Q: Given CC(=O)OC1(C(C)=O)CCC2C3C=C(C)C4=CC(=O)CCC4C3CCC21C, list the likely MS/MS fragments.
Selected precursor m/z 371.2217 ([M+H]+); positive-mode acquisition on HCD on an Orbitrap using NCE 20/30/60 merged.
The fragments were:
43.0178 24 C2H3O+
131.0853 13 C10H11+
133.1010 18 C10H13+
173.0960 30 C12H13O+
175.1116 50 C12H15O+
195.1166 22 C15H15+
209.1323 24 C16H17+
211.1480 17 C16H19+
235.1479 16 C18H19+
251.1789 21 C19H23+
253.1582 29 C18H21O+
267.1738 17 C19H23O+
268.1818 34 C19H24O+
269.1896 17 C19H25O+
293.1897 20 C21H25O+
311.2001 100 C21H27O2+
